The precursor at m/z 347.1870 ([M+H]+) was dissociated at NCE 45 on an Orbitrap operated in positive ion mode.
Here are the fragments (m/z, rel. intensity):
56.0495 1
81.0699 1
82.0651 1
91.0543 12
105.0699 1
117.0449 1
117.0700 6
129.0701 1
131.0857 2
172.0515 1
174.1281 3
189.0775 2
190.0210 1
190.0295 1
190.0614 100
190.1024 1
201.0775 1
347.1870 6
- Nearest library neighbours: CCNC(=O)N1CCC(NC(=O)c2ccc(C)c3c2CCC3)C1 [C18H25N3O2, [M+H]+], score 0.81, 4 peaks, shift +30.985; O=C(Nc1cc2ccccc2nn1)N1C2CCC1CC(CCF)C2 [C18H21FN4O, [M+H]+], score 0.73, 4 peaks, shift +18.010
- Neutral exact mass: 346.1794
- Formula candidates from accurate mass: C21H22N4O (+1.0 ppm), C13H26N6O3S (+2.9 ppm), C16H22F4N4 (+4.8 ppm); 25 CHNOPSFCl formulas within 5 ppm
- What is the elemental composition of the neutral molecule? C21H22N4O
- Characteristic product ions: 91.0543 = benzyl/tropylium
- Double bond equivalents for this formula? 13
- Predicted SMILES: O=C(c1ncn(-c2ccccc2)n1)N1CCC(Cc2ccccc2)CC1
